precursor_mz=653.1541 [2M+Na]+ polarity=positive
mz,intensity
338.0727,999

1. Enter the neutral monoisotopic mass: 315.0831
2. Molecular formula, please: C13H12F3N3O3
3. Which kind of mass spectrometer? Bruker timsTOF Pro 2
4. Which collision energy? 20/40/60 eV combined
5. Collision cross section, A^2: 225.8
